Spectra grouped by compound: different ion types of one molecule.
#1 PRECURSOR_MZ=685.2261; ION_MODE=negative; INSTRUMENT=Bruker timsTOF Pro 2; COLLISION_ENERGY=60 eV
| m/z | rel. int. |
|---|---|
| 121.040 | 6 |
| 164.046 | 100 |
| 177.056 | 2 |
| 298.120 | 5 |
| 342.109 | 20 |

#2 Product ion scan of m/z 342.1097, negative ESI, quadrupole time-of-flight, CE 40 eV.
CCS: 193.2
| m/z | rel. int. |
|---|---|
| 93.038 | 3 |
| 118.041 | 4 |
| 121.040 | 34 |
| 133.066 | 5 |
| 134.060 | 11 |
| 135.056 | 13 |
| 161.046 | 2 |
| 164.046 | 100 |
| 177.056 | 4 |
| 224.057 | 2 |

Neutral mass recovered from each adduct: 343.1167 from 685.2261 as [2M-H]-, 343.1170 from 342.1097 as [M-H]-.
Give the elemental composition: C17H17N3O5
Formula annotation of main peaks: from the [2M-H]- precursor, 342.109 C17H16N3O5-, 298.120 C16H16N3O3-, 164.046 C7H6N3O2-, 121.040 C6H5N2O-
Output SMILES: COc1ccc(C(CC(=O)O)NC(=O)c2ccc(C(N)=O)cn2)cc1
